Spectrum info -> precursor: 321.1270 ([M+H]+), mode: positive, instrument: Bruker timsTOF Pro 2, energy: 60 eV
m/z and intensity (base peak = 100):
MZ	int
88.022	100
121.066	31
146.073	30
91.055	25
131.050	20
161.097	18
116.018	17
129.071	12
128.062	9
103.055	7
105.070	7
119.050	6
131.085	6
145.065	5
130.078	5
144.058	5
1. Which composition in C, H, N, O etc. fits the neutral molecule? C16H20N2O3S
2. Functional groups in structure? amide, lactam, methoxy, thioether, benzene ring, pyrrolidine
3. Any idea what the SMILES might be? S1CC(=O)N(CC(=O)N2CCCC2c2cccc(OC)c2)C1
